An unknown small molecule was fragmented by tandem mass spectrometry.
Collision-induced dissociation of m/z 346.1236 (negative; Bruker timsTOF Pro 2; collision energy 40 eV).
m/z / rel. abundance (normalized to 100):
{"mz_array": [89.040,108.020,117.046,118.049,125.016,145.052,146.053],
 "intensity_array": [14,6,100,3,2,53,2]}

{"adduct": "[M-H]-", "formula": "C15H15F2N7O", "groups": "amide, benzene ring, pyrazole", "smiles": "CC(C(=O)Nc1cnn(CC(F)F)c1)n1nnc(-c2ccccc2)n1"}
